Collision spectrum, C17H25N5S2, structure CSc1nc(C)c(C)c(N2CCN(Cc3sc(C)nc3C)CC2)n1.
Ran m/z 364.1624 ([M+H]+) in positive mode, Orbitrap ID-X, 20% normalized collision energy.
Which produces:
strong (>30%): 364.1615 239.1322 126.0369
medium (5-30%): 237.1168
